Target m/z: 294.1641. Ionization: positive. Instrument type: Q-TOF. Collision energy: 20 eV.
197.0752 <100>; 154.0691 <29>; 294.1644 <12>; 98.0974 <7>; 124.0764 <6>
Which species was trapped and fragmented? [M+H]+. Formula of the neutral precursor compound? C15H23N3OS. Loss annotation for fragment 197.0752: C6H11N. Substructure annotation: urea; thiazole. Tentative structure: C=CCN(CC=C)C(=O)NCc1csc(C(C)(C)C)n1.
